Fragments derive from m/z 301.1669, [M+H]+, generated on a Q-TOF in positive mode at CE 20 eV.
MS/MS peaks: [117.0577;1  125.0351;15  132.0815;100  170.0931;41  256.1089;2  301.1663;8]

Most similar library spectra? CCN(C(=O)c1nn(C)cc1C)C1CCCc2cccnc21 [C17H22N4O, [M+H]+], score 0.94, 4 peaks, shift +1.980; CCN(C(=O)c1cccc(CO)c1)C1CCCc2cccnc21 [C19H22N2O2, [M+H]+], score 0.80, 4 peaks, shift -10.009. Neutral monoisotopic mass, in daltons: 300.1586. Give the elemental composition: C16H20N4O2. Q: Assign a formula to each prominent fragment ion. 170.0931 C7H12N3O2+, 132.0815 C9H10N+, 125.0351 C5H5N2O2+. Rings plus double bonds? 9. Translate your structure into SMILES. C1Cc2cccnc2C(N(CC)C(=O)c2cc(O)n(C)n2)C1.
